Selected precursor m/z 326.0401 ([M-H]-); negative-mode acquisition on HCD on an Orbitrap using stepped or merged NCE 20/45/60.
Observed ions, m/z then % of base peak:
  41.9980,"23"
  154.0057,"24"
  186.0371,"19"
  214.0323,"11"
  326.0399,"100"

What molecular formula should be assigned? C18H14ClNOS. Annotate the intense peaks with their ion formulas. 214.0323 C12H8NOS-, 186.0371 C11H8NS-, 154.0057 C7H5ClNO-, 41.9980 CNO-. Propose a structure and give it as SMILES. O=C(NCc1ccccc1-c1ccsc1)c1cccc(Cl)c1.
